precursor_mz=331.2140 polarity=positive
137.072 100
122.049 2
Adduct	[M+H]+
Neutral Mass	330.2056
Formula	C18H26N4O2
Groups	amide, methoxy, tertiary amine, benzene ring, pyrazole
Name	N-[2-(dimethylamino)-2-(4-methoxyphenyl)ethyl]-5-ethyl-1-methyl-1H-pyrazole-4-carboxamide
Smiles	CCc1c(C(=O)NCC(c2ccc(OC)cc2)N(C)C)cnn1C
Instrument	Bruker timsTOF Pro 2
Collision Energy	40 eV
Ccs	185.7
